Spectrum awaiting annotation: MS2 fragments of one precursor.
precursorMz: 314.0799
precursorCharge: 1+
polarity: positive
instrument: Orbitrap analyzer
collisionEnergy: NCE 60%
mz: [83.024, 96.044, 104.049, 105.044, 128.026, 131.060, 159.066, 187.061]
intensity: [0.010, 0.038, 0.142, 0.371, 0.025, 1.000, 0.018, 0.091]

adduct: [M+H]+
precursor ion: C15H13ClN5O+
formula: C15H12ClN5O
groups: amide, benzene ring, pyridine, aryl chloride
smiles: O=C(Cc1nc(-c2ccccn2)n[nH]1)Nc1ccc(Cl)cc1
